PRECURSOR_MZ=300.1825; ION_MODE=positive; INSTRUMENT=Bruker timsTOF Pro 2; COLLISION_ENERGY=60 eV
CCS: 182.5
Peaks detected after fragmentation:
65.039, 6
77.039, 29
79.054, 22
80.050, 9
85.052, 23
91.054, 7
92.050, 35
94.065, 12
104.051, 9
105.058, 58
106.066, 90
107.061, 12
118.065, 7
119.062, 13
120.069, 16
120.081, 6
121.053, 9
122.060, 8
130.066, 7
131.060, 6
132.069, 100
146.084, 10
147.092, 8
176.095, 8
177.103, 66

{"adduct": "[M+H]+", "neutral_mass": "299.1746", "precursor_ion": "C16H22N5O+", "fragments": "177.103 C10H13N2O+, 132.069 C8H8N2+, 120.069 C7H8N2+, 119.062 C7H7N2+, 107.061 C6H7N2+, 105.058 C7H7N+, 92.050 C6H6N+, 77.039 C6H5+", "formula": "C16H21N5O", "rdbe": "9", "groups": "pyridine, morpholine, pyrimidine", "smiles": "Cc1cc(NCc2ccc(N3CCOCC3)nc2)nc(C)n1"}
